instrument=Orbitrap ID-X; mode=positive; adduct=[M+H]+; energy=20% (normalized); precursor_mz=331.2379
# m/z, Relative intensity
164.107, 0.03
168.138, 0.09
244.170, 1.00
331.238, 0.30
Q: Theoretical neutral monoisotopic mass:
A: 330.2307
Q: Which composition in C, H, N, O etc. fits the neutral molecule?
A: C20H30N2O2
Q: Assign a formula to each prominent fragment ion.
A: 244.170 C16H22NO+; 168.138 C10H18NO+
Q: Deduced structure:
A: CC(C)NC(=O)C1(c2ccc(NC(=O)C(C)C)cc2)CCCCC1
